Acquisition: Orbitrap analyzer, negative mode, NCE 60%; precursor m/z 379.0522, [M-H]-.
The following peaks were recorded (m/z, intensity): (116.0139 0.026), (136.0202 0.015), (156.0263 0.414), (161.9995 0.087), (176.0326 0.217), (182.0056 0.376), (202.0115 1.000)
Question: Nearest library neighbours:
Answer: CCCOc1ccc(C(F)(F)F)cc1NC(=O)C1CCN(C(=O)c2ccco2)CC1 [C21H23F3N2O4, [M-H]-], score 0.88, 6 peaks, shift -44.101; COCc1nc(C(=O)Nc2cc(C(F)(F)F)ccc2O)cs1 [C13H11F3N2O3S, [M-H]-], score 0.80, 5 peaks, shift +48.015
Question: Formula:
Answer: C15H10F6N2O3
Question: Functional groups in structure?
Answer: phenol; urea; benzene ring; trifluoromethyl
Question: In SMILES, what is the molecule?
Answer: O=C(Nc1cc(C(F)(F)F)ccc1O)Nc1cc(C(F)(F)F)ccc1O
